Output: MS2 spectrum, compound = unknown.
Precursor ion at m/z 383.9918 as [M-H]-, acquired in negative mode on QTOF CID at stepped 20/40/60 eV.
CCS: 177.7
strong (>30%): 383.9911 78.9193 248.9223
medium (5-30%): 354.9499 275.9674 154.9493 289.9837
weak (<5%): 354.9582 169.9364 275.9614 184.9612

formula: C15H16BrNO4S
smiles: CCOc1ccccc1NS(=O)(=O)c1ccc(Br)c(OC)c1
